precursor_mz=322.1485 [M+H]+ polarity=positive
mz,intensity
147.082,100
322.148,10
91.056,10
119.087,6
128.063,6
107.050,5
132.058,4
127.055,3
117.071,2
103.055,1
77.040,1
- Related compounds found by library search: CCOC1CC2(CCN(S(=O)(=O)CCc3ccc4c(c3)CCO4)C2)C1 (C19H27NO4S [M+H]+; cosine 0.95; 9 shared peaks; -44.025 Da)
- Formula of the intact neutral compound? C17H23NO3S
- Formula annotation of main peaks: 147.082 C10H11O+; 119.087 C9H11+; 91.056 C7H7+
- SMILES: O=S1(=O)CCC(N(CCc2ccc3c(c2)CCO3)C2CC2)C1
- MS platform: Bruker timsTOF Pro 2
- CE: 20/40/60 eV combined
